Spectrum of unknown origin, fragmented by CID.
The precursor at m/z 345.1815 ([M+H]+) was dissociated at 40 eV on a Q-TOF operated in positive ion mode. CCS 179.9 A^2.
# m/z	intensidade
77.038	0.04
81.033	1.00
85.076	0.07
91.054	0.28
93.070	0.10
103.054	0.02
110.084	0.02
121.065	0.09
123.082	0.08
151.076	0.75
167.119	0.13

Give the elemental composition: C19H24N2O4
Propose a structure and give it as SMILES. O(C)c1cccc(OC)c1CC(=O)N1CCN(Cc2ccco2)CC1
Name: 2-(2,6-dimethoxyphenyl)-1-{4-[(furan-2-yl)methyl]piperazin-1-yl}ethan-1-one
